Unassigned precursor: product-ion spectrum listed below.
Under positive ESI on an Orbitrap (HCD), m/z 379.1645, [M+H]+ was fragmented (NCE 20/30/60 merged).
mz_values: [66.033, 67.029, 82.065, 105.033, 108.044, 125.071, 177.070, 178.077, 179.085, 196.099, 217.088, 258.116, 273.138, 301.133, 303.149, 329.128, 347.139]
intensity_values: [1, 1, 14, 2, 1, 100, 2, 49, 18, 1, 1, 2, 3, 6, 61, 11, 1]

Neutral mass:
378.1580
Determine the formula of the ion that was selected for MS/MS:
C22H23N2O4+
Major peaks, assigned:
303.149 C20H19N2O+; 178.077 C14H10+; 125.071 C6H9N2O+
Q: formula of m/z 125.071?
C6H9N2O+
Name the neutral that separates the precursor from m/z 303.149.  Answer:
C2H4O3
Write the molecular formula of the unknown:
C22H22N2O4
Double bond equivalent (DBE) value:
13
Which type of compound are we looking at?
Benzene and substituted derivatives / Diphenylmethanes
What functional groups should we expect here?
carboxylic acid; methoxy; benzene ring; pyrimidine
Name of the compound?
Ambrisentan
Which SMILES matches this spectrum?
COC(c1ccccc1)(c1ccccc1)C(Oc1nc(C)cc(C)n1)C(=O)O
